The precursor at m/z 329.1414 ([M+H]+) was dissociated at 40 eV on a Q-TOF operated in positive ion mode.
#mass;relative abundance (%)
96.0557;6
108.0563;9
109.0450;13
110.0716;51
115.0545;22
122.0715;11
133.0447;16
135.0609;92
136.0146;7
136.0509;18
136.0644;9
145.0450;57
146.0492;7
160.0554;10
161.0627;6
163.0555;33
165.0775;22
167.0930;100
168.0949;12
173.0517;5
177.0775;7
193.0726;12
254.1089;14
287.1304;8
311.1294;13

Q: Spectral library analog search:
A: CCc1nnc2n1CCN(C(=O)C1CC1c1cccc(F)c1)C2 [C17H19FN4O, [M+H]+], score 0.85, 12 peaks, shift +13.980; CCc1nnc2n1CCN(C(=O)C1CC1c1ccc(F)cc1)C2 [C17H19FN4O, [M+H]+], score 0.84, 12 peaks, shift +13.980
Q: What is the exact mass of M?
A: 328.1336
Q: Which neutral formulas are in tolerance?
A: C18H21N2O2P (+0.2 ppm), C17H17FN4O2 (+1.7 ppm), C9H22ClFN8S (-5.9 ppm), C12H23F2N2O4P (-6.8 ppm), C12H24O10 (-8.6 ppm); 51 CHNOPSFCl formulas within 10 ppm
Q: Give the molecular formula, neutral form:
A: C17H17FN4O2
Q: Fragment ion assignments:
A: 167.0930 C7H11N4O+, 163.0555 C10H8FO+, 145.0450 C10H6F+, 135.0609 C9H8F+, 110.0716 C5H8N3+
Q: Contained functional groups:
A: amide, lactam, benzene ring, pyrazole, aryl fluoride
Q: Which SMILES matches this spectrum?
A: CN1CCn2nc(NC(=O)C3CC3c3ccc(F)cc3)cc2C1=O
